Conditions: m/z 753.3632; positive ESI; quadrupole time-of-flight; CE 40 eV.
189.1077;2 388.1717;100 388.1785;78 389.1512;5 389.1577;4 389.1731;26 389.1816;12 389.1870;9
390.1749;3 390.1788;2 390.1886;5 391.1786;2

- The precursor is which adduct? [2M+Na]+
- What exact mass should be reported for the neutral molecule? 365.1852
- Composition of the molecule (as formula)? C20H23N5O2
